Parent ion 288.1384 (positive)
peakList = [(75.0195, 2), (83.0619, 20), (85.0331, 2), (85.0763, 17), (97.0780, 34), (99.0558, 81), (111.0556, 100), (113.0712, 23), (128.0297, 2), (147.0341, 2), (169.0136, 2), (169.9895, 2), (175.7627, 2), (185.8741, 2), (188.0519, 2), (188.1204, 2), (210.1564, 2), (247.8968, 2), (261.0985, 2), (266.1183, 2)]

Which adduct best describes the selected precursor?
[M+H]+
What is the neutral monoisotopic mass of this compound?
287.1304
Formula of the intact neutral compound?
C12H21N3O3S
What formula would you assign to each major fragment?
111.0556 C5H7N2O+, 99.0558 C4H7N2O+, 97.0780 C5H9N2+
Structure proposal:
CC1CC(CS(=O)(=O)N2CCN3C(=O)NCC3C2)C1
Instrument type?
Bruker timsTOF Pro 2
Collision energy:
60 eV
CCS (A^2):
162.7
